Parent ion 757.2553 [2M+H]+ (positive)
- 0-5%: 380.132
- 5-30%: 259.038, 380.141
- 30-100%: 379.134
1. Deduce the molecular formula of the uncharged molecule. C18H22N2O5S
2. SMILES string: O=C(O)c1ccc(S(=O)(=O)NCC(=O)N2C3CCC2CC2(CC2)C3)cc1
3. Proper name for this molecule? 4-[(2-{8-azaspiro[bicyclo[3.2.1]octane-3,1'-cyclopropan]-8-yl}-2-oxoethyl)sulfamoyl]benzoic acid
4. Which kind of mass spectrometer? Bruker timsTOF Pro 2
5. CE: 40 eV
6. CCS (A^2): 279.0
